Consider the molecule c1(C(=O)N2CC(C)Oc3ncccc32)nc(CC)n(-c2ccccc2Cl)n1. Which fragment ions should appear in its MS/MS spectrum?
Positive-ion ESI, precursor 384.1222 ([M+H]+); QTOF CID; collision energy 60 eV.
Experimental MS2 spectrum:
151.0062 100; 99.0003 49; 111.0001 35; 234.0437 14; 139.0064 12; 115.0300 5; 123.9956 4; 179.0011 4; 123.0005 3; 75.0238 2; 72.9847 2; 121.0406 2
